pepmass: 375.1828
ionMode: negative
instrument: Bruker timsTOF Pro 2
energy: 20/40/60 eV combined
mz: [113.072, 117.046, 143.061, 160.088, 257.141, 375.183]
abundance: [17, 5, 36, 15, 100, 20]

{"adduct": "[M-H]-", "formula": "C22H24N4O2", "fragments": "257.141 C14H17N4O-, 143.061 C9H7N2-, 113.072 C5H9N2O-", "groups": "amide, benzene ring, pyrrolidine, imidazole", "smiles": "c1ccccc1CC(=O)N1CCCC1C(=O)NC(C)c1nc2ccccc2[nH]1"}
